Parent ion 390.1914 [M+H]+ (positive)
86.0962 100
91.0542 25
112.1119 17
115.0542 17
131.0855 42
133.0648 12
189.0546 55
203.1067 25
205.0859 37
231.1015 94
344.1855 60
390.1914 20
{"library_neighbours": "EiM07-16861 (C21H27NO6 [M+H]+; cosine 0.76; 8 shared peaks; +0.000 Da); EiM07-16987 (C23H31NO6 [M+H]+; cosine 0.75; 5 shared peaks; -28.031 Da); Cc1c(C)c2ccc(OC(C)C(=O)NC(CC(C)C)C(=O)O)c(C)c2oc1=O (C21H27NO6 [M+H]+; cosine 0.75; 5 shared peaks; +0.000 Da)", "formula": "C21H27NO6", "neutral_losses": "CH2O2 (formic acid (or H2O + CO)) to 344.1855", "diagnostic_ions": "86.0962 = leucine/isoleucine immonium", "rdbe": "9", "smiles": "CCCc1cc(=O)oc2cc(OC(C)C(=O)NC(CC(C)C)C(=O)O)ccc12", "instrument": "Orbitrap ID-X, MSn scans merged into one pseudo-MS2", "collision_energy": "merged NCE 20/30/40/60"}
